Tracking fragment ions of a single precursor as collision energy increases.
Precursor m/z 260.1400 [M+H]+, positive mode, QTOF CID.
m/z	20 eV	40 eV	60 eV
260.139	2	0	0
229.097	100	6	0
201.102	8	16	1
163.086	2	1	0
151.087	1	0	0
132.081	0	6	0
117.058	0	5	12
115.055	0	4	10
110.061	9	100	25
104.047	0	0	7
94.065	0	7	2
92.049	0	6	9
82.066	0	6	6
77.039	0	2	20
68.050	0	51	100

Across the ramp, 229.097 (C13H13N2O2+) is the base peak at the low end and 68.050 (C4H6N+) at the high end.
Q: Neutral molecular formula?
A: C14H17N3O2
Q: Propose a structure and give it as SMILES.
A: CNC(=O)c1cccc(NCc2c(C)noc2C)c1
